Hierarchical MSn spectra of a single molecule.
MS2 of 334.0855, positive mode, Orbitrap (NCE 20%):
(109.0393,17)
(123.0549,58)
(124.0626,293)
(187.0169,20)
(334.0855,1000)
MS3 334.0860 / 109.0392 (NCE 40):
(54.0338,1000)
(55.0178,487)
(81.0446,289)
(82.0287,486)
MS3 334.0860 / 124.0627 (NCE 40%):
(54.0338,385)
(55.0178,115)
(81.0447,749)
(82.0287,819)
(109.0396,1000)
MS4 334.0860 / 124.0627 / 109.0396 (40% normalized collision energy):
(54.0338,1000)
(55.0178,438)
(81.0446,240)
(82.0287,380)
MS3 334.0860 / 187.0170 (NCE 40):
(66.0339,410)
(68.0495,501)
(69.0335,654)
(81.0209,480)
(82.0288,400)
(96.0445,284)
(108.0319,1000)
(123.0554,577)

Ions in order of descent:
C15H16N3O4S+, minus C10H11NO3S gives C5H5N2O+
C15H16N3O4S+, minus C9H8NO3S gives C6H8N2O+, minus CH3 gives C5H5N2O+
C15H16N3O4S+, minus C9H9NO gives C6H7N2O3S+
What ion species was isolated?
[M+H]+
Formula:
C15H15N3O4S
Annotation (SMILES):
COc1ccc(NS(=O)(=O)c2ccc3c(c2)CC(=O)N3C)cn1
Exam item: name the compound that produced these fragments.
N-(6-methoxypyridin-3-yl)-1-methyl-2-oxo-2,3-dihydro-1H-indole-5-sulfonamide
